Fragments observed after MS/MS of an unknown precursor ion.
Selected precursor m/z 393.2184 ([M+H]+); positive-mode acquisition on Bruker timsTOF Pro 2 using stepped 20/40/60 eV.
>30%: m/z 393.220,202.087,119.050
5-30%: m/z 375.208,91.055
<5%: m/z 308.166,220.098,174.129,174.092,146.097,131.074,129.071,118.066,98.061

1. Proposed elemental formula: C24H28N2O3
2. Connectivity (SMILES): O=C1CCCN1Cc1cccc(C(=O)N2CCC(c3ccccc3)C(CO)C2)c1
